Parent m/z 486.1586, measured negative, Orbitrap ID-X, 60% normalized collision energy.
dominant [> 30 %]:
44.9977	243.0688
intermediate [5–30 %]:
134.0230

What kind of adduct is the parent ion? [M+HCOO]-. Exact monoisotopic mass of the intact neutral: 441.1601. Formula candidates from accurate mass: C19H28ClN5O3S (+0.6 ppm), C25H20FN5O2 (+0.7 ppm), C22H29F2NO2S2 (-0.9 ppm), C17H30ClF2N5S2 (+1.1 ppm); 99 CHNOPSFCl formulas within 5 ppm. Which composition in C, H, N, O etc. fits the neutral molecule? C25H20FN5O2. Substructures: amide; benzene ring; pyrazole; pyrimidine; aryl fluoride. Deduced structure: O=C(NCCn1ncc2c(=O)n(Cc3ccc(F)cc3)cnc21)c1cccc2ccccc12.
